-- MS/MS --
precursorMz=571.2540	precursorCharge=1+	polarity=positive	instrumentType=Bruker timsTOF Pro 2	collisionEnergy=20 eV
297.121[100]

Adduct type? [2M+Na]+
So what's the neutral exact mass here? 274.1317
Identify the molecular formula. C15H18N2O3
Q: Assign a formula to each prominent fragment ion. 297.121 C15H18N2NaO3+
